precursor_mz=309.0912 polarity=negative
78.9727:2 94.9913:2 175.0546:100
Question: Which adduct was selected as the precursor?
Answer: [M-H]-
Question: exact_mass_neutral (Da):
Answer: 310.0987
Question: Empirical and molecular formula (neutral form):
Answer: C14H18N2O4S
Question: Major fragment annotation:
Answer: 175.0546 C6H11N2O2S-
Question: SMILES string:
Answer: O=C(O)c1ccc(CNS(=O)(=O)N2CC3CCC2C3)cc1
Question: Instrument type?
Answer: Bruker timsTOF Pro 2
Question: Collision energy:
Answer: 40 eV
Question: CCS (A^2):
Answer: 185.6
